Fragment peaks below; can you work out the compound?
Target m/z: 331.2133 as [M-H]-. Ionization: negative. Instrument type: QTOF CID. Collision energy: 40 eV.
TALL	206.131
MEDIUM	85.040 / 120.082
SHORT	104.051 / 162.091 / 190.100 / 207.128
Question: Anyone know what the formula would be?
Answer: C18H28N4O2
Question: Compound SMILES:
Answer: CC(N)c1ccc(C(=O)NCCNC(=O)NC2CCCCC2)cc1
Question: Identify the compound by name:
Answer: 4-(1-aminoethyl)-N-{2-[(cyclohexylcarbamoyl)amino]ethyl}benzamide
